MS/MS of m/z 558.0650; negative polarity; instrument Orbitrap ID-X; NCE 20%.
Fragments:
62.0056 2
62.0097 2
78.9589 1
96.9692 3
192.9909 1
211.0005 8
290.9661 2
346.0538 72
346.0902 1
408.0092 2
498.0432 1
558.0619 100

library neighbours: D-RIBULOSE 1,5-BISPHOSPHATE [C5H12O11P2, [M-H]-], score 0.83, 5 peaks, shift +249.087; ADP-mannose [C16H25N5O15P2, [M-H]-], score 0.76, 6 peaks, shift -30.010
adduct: [M-H]-
formula: C15H23N5O14P2
fragments: 211.0005 C5H8O7P-
class: Nucleosides, nucleotides, and analogues > Purine nucleotides > Purine ribonucleotides
np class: Carbohydrates > Nucleosides
name: Adenosine 5'-diphosphoribose
smiles: Nc1ncnc2c1ncn2C1OC(COP(=O)(O)OP(=O)(O)OCC(O)C(O)C(O)C=O)C(O)C1O
reported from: Phaseolus vulgaris
